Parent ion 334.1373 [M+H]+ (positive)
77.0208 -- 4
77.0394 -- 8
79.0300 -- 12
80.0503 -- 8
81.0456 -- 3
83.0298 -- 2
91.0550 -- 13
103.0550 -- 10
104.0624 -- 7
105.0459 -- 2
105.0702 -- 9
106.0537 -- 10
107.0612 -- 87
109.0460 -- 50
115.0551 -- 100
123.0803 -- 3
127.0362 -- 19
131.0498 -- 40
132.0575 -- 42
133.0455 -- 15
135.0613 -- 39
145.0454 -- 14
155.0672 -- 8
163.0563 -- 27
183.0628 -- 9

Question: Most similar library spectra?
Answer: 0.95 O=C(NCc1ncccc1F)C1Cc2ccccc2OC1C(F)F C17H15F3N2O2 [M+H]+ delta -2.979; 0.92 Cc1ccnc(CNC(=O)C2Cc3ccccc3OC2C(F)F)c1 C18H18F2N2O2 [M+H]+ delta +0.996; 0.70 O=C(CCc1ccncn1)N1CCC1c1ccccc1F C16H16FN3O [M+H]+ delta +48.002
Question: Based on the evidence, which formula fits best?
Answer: C17H17F2N3O2
Question: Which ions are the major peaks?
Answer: 163.0563 C7H9F2O2+; 127.0362 C7H5F2+; 109.0460 C4H7F2O+
Question: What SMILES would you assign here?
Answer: CC(NC(=O)C1Cc2ccccc2OC1C(F)F)c1cnccn1
Question: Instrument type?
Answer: Bruker timsTOF Pro 2
Question: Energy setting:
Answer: 60 eV
